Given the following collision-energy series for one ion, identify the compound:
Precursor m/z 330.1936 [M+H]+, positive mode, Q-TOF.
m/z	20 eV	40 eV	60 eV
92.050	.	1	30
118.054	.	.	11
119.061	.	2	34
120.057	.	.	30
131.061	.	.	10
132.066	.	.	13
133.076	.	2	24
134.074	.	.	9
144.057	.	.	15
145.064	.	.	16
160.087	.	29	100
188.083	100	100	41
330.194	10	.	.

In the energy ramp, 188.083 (C10H10N3O+) starts as the base peak and 160.087 (C9H10N3+) ends as it.
Fragment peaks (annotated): 188.083 C10H10N3O+, 160.087 C9H10N3+, 144.057 C8H6N3+, 133.076 C8H9N2+, 131.061 C8H7N2+, 119.061 C7H7N2+, 118.054 C7H6N2+, 92.050 C6H6N+. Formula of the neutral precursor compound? C17H23N5O2. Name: 1,3,6-trimethyl-N-[1-(2-oxopyrrolidin-1-yl)propan-2-yl]-1H-pyrazolo[3,4-b]pyridine-5-carboxamide. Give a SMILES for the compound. Cc1nc2c(cc1C(=O)NC(C)CN1CCCC1=O)c(C)nn2C.
